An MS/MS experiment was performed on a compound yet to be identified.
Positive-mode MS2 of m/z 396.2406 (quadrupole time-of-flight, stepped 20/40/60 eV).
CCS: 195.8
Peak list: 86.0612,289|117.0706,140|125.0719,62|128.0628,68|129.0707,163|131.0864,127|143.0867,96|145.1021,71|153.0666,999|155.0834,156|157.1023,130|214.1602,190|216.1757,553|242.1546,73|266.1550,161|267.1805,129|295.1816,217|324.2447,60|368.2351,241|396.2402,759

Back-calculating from [M+H]+, 396.2406 - 1.0073 yields a neutral mass of 395.2333 Da.
The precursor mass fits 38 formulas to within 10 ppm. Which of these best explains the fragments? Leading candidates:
C19H30FN5O3 +0.1 ppm, 90%
C20H34N3O3P -1.2 ppm, 87%
C21H34ClN3O2 -1.6 ppm, 84%
C22H29N5O2 +3.0 ppm, 100%
C19H33N5O2S -5.5 ppm, 84%
Preferred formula C22H29N5O2 -- +3.0 ppm, RDBE 11, strongest fragment support.
How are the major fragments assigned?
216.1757 C15H22N+, loss of C7H8N4O2
214.1602 C15H20N+, loss of C7H10N4O2
157.1023 C12H13+, loss of C10H17N5O2
131.0864 C10H11+, loss of C12H19N5O2
129.0707 C10H9+, loss of C12H21N5O2
117.0706 C9H9+, loss of C13H21N5O2
86.0612 C4H8NO+, loss of C18H22N4O
Identified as CN(C)C(=O)Cn1cc(C(=O)N2CCCC3(CCCCc4ccccc43)C2)nn1 (molecular formula C22H29N5O2).
